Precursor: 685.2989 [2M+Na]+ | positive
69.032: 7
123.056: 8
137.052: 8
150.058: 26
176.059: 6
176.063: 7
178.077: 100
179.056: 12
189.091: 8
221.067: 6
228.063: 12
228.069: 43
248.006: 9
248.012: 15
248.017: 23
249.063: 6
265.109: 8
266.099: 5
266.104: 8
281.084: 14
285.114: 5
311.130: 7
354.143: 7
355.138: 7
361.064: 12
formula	C15H18FN7O
fragments	178.077 C9H9FN3+
rdbe	10
smiles	Cc1nnnn1-c1cc(NCc2noc(CC(C)C)n2)ccc1F
instrument	Bruker timsTOF Pro 2
collision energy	60 eV
ccs	250.9
